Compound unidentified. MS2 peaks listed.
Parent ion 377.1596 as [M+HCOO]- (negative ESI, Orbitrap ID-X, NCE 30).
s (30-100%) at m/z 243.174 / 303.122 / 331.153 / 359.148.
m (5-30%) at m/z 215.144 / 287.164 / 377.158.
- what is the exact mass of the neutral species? 332.1624
- Parent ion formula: C20H25O7-
- Determine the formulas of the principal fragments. 331.153 C19H23O5-; 303.122 C17H19O5-; 243.174 C17H23O-
- Fragment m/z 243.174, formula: C17H23O-
- Which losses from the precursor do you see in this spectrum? CH2O2 (formic acid from the adduct) to 331.153; C3H6O2 (C3H6O2 (methyl acetate or propionic acid)) to 303.122
- Molecular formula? C19H24O5
- How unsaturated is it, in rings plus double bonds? 8
- Which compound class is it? Diterpenoids
- Pathway, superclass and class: Terpenoids; Diterpenoids
- Functional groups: carboxylic acid, lactone, alcohol
- Connectivity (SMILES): C=C1CC23CC1CCC2C12OC(=O)C(C)(CCC1O)C2C3C(=O)O
- Common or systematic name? Gibberellin A61
